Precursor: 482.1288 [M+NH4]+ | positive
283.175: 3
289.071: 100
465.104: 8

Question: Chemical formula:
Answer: C21H20O12
Question: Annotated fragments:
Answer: 465.104 C21H21O12+, 289.071 C15H13O6+
Question: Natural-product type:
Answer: Shikimates and Phenylpropanoids > Flavonoids
Question: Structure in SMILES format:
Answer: O=C1CC(c2ccc(O)c(O)c2)Oc2cc(OC3OC(C(=O)O)C(O)C(O)C3O)cc(O)c21
Question: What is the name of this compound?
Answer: Eriodictyol 7-O-glucuronide
Question: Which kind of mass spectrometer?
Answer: Orbitrap ID-X
Question: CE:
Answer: NCE 20%
